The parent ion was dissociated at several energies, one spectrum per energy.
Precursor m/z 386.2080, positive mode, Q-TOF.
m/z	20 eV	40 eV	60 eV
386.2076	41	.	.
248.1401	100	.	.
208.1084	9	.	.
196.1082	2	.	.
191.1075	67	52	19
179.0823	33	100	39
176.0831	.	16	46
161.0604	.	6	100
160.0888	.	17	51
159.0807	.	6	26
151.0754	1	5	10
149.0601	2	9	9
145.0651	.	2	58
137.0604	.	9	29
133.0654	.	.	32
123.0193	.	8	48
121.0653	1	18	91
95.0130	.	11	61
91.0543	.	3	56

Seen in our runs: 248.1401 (C13H18N3O2+) tops the low-energy scan, 161.0604 (C10H9O2+) tops the high-energy scan.
{"adduct": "[M+H]+", "fragments": "248.1401 C13H18N3O2+; 191.1075 C12H15O2+; 179.0823 C9H11N2O2+; 176.0831 C9H10N3O+; 161.0604 C10H9O2+; 160.0888 C9H10N3+; 159.0807 C11H11O+; 151.0754 C9H11O2+", "formula": "C21H27N3O4", "smiles": "CCCCn1nc(C(=O)N2CCCC2c2cc(OC)ccc2OC)ccc1=O"}
